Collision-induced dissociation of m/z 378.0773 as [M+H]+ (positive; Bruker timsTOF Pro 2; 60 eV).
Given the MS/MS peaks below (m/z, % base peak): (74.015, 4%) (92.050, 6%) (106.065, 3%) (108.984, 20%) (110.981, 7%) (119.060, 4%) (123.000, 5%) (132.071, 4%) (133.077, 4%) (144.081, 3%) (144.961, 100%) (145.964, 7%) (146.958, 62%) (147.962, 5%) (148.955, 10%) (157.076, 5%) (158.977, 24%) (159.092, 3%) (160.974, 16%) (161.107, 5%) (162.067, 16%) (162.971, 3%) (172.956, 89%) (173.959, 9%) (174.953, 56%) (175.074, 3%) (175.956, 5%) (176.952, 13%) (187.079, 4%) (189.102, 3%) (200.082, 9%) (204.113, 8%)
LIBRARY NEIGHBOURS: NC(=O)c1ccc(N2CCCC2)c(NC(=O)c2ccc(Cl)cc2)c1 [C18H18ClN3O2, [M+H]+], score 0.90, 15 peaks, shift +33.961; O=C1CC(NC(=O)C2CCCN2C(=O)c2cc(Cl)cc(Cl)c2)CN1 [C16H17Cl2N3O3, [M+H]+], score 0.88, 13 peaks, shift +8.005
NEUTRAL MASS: 377.0698
FORMULA: C18H17Cl2N3O2
PRECURSOR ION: C18H18Cl2N3O2+
FRAGMENTS: 204.113 C11H14N3O+, 200.082 C11H10N3O+, 172.956 C7H3Cl2O+, 162.067 C8H8N3O+, 161.107 C10H13N2+, 144.961 C6H3Cl2+, 108.984 C6H2Cl+, 92.050 C6H6N+
SMILES: NC(=O)c1ccc(N2CCCC2)c(NC(=O)c2cc(Cl)ccc2Cl)c1
